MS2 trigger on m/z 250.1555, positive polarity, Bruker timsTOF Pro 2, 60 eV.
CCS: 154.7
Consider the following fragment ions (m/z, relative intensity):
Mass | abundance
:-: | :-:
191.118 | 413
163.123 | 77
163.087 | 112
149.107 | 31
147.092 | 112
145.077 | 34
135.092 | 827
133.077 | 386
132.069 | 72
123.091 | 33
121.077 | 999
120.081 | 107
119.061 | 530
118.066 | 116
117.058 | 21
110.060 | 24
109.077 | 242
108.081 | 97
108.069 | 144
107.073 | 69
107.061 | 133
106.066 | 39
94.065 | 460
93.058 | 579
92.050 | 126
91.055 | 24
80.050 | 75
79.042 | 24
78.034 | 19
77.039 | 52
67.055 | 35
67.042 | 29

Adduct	[M+H]+
Formula	C13H19N3O2
Smiles	Cc1cnccc1N1CCCC(O)(CC(N)=O)C1
